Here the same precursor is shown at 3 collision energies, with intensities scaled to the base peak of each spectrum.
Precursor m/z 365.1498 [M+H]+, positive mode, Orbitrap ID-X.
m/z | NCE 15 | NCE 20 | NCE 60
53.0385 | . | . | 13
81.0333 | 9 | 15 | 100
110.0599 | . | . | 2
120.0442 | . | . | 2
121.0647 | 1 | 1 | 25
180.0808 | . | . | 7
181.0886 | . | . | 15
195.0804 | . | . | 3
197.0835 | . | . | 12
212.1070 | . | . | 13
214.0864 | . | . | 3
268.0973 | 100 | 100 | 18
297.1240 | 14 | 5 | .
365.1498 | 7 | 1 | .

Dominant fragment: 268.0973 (C16H14NO3+) at low energy, 81.0333 (C5H5O+) at high energy.
- Formula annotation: C21H20N2O4
- Suggested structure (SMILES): COc1ccc(CC(=O)Nc2cccc(C(=O)NCc3ccco3)c2)cc1
